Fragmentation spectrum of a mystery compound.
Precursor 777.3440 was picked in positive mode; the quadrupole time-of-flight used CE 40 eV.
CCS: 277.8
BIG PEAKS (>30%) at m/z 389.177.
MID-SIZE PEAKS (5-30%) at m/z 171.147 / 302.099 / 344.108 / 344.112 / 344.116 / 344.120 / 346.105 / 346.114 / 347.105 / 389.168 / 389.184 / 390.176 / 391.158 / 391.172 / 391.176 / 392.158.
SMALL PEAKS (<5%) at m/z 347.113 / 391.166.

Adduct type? [2M+H]+
Deduce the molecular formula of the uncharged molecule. C20H25ClN4O2
Elucidated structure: CCNC(=O)CC1CCCCN1C(=O)c1nc(-c2cccc(Cl)c2)[nH]c1C
Library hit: 2-{1-[2-(3-chlorophenyl)-5-methyl-1H-imidazole-4-carbonyl]piperidin-2-yl}-N-ethylacetamide
